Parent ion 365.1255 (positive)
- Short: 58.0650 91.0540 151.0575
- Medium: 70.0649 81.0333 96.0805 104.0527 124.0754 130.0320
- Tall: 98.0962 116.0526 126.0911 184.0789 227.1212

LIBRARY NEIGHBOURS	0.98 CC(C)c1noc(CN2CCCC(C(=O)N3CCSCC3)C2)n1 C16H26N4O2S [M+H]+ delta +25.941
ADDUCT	[M+H]+
FORMULA	C14H19F3N4O2S
FRAGMENTS	227.1212 C11H19N2OS+, 184.0789 C9H14NOS+, 126.0911 C7H12NO+, 124.0754 C7H10NO+, 116.0526 C5H10NS+, 98.0962 C6H12N+, 96.0805 C6H10N+, 81.0333 C5H5O+
GROUPS	amide; tertiary amine; thioether; piperidine; trifluoromethyl
SMILES	O=C(C1CCCN(Cc2nnc(C(F)(F)F)o2)C1)N1CCSCC1
NAME	4-(1-{[5-(trifluoromethyl)-1,3,4-oxadiazol-2-yl]methyl}piperidine-3-carbonyl)thiomorpholine
INSTRUMENT	Orbitrap ID-X
COLLISION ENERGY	NCE 60%
